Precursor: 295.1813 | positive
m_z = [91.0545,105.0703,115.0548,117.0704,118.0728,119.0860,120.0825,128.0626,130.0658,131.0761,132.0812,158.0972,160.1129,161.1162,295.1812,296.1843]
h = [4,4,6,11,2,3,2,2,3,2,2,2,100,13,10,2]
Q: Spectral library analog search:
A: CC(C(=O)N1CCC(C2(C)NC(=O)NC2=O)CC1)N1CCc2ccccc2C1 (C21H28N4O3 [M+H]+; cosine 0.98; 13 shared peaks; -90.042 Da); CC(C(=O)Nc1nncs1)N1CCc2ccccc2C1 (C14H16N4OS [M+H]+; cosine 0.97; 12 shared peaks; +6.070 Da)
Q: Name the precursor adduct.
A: [M+H]+
Q: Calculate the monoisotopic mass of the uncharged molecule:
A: 294.1732
Q: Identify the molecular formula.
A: C19H22N2O
Q: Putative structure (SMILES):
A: Cc1ccc(NC(=O)C(C)N2CCc3ccccc3C2)cc1
Q: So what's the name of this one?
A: N-(4-methylphenyl)-2-(1,2,3,4-tetrahydroisoquinolin-2-yl)propanamide
Q: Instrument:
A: Bruker timsTOF Pro 2
Q: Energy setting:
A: stepped 20/40/60 eV
Q: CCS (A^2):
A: 177.0
